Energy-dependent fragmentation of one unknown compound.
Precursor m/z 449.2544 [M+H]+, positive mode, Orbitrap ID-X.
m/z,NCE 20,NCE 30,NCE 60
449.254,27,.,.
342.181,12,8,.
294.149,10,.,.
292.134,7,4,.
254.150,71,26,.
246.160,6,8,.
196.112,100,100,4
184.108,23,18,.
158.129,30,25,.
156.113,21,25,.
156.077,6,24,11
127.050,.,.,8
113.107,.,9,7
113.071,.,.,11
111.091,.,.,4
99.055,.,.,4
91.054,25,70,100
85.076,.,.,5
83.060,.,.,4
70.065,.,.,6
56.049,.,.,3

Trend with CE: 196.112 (C14H14N+) dominant early, 91.054 (C7H7+) dominant late.
FRAGMENTS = 342.181 C19H24N3O3+; 294.149 C19H20NO2+; 254.150 C12H20N3O3+; 196.112 C14H14N+; 184.108 C8H14N3O2+; 158.129 C7H16N3O+; 156.113 C7H14N3O+; 156.077 C6H10N3O2+
FORMULA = C26H32N4O3
SMILES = NC(=O)CN1CCCN(C(=O)C2CCC(=O)N(Cc3ccccc3)C2c2ccccc2)CC1
